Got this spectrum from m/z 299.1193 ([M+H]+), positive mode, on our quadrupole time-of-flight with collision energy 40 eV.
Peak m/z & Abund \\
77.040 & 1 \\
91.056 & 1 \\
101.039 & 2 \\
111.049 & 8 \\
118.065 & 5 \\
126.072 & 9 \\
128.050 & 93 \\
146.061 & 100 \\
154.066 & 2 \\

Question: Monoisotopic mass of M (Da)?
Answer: 298.1118
Question: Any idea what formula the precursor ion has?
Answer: C17H16FN2O2+
Question: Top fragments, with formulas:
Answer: 126.072 C7H9FN+, 118.065 C8H8N+, 111.049 C6H6FN+
Question: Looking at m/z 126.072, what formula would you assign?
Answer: C7H9FN+
Question: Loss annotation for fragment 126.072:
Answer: C10H7NO2
Question: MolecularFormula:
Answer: C17H15FN2O2
Question: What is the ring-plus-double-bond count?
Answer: 11
Question: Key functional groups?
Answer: amide, lactam, benzene ring, aryl fluoride
Question: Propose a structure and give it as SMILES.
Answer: c12ccccc1C(C(=O)N(C)c1ccccc1F)CC(=O)N2
